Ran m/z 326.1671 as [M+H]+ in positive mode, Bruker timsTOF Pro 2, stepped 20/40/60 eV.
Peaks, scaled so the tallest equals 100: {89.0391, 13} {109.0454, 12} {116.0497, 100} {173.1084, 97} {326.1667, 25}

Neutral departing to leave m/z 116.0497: C11H15FN2O. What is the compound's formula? C19H20FN3O. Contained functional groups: amide; tertiary amine; nitrile; benzene ring; aryl fluoride. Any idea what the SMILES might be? CCN(CC(=O)NCc1ccc(F)cc1)Cc1cccc(C#N)c1. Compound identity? 2-{[(3-cyanophenyl)methyl](ethyl)amino}-N-[(4-fluorophenyl)methyl]acetamide.
